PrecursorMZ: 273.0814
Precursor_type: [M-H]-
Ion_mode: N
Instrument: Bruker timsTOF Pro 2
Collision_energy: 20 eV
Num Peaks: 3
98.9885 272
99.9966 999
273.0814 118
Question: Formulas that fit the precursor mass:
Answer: C9H19FO6S (+0.1 ppm), C13H14N4OS (-0.6 ppm), C8H18O10 (-4.8 ppm), C11H21Cl2FO2 (-5.8 ppm), C13H11FN4O2 (+7.6 ppm); 32 CHNOPSFCl formulas within 10 ppm
Question: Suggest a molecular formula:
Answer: C13H14N4OS
Question: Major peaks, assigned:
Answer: 99.9966 C2H2N3S-
Question: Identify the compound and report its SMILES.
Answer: O=C1C(Sc2nnc[nH]2)CCCN1c1ccccc1
